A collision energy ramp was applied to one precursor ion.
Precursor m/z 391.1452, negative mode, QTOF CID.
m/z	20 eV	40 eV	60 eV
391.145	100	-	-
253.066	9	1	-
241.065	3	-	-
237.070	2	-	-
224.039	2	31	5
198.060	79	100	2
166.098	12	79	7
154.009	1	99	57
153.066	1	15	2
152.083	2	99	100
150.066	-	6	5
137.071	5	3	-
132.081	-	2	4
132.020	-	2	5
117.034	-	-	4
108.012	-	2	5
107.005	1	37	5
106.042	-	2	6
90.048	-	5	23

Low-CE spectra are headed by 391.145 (C18H23N4O4S-); high-CE spectra are headed by 152.083 (C7H10N3O-).
ADDUCT	[M-H]-
FORMULA	C18H24N4O4S
SMILES	CCNS(=O)(=O)c1ccc(CC(=O)N2CCCC(c3nc(C)no3)C2)cc1
